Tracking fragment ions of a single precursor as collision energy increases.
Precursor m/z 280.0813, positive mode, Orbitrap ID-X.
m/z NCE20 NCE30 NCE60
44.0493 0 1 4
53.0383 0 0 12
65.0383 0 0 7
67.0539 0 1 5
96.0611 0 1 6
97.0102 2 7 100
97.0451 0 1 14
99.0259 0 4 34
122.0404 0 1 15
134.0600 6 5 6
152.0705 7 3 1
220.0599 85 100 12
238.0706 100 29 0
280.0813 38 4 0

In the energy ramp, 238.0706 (C10H13BNO3S+) starts as the base peak and 97.0102 (C5H5S+) ends as it.
Question: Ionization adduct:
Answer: [M+H-H2O]+
Question: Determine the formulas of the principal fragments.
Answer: 238.0706 C10H13BNO3S+, 220.0599 C10H11BNO2S+, 122.0404 C5H5BNO2+, 99.0259 C5H7S+, 97.0451 C4H6BO2+, 97.0102 C5H5S+, 53.0383 C4H5+
Question: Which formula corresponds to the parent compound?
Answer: C12H16BNO5S
Question: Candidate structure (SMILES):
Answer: O=C(O)CC1CCC(NC(=O)Cc2cccs2)B(O)O1
Question: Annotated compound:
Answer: Vaborbactam
